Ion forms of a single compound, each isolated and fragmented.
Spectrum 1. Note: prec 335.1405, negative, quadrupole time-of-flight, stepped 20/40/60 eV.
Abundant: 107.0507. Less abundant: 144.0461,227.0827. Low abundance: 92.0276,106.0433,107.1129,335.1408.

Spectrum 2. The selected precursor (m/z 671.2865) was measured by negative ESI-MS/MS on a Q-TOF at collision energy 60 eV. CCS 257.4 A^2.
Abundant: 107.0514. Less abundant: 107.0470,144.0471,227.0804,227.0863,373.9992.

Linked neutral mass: 336.1478 from 335.1405 as [M-H]-, 336.1469 from 671.2865 as [2M-H]-
Question: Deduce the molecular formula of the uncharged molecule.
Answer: C20H20N2O3
Question: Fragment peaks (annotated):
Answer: from the [2M-H]- precursor, 144.0471 C9H6NO-, 107.0514 C7H7O-
Question: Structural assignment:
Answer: Cc1cccc(OC(C)CNC(=O)c2cc3ccccc3c(=O)[nH]2)c1
